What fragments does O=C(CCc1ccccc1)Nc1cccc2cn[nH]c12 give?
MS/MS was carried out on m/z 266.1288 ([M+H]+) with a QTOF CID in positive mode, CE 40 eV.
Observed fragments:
- >30%: 134.072
- 5-30%: 107.061	117.045	105.070	91.055	80.050	135.056	133.064
- <5%: 90.034	174.066	79.055	77.039
CCS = 168.8
